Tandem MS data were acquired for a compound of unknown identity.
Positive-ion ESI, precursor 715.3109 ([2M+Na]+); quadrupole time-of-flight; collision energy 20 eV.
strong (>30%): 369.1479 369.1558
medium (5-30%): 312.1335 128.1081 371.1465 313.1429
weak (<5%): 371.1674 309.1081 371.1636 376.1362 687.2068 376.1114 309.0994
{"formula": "C18H20F2N4O", "smiles": "CCc1ncc2c(n1)CN(CC(=O)NCc1cc(F)cc(F)c1)CC2"}
